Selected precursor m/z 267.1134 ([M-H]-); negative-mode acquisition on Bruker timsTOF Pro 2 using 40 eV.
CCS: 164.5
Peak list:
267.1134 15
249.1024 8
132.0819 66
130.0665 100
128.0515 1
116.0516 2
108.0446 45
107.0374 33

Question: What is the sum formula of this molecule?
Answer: C16H16N2O2
Question: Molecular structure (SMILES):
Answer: O=c1cc(C)[nH]cc1C(=O)N1CC(C)c2ccccc21
